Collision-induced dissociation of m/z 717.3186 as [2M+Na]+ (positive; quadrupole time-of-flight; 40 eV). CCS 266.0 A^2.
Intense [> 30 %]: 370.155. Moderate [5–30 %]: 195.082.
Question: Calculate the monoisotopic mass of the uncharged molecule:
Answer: 347.1645
Question: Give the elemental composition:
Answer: C18H22FN3O3
Question: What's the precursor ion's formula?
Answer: C36H44F2N6NaO6+
